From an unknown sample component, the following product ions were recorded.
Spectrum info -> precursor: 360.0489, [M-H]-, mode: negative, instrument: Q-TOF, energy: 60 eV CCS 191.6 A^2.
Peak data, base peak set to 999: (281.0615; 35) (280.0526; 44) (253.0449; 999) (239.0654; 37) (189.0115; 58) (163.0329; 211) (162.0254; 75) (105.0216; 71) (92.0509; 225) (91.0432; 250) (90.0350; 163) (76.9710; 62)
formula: C16H15N3O3S2
smiles: Cc1nc2ccc(NC(=O)c3cccc(NS(C)(=O)=O)c3)cc2s1
